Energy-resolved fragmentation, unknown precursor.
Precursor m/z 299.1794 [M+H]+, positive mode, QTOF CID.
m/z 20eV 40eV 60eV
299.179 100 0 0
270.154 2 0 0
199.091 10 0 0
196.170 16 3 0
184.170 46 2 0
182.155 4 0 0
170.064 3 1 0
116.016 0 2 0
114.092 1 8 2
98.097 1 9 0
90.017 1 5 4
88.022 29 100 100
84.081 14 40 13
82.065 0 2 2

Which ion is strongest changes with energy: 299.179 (C15H27N2O2S+) at the low end, 88.022 (C3H6NS+) at the high end.
Fragments: 199.091 C9H15N2OS+, 196.170 C12H22NO+, 184.170 C11H22NO+, 88.022 C3H6NS+, 84.081 C5H10N+
Formula: C15H26N2O2S
Smiles: O=C(C1CSCN1)N1CCC(OCC2CCCC2)CC1
Name: 4-(cyclopentylmethoxy)-1-(1,3-thiazolidine-4-carbonyl)piperidine
